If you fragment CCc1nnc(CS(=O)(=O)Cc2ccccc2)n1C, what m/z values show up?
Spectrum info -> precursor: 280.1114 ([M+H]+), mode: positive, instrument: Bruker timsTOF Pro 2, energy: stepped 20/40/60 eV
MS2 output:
124.0877, Intensität 100 | 125.0952, Intensität 65 | 280.1125, Intensität 16 | 216.1502, Intensität 10 | 91.0550, Intensität 9 | 214.1344, Intensität 3 | 215.1415, Intensität 2
Collision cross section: 162.4
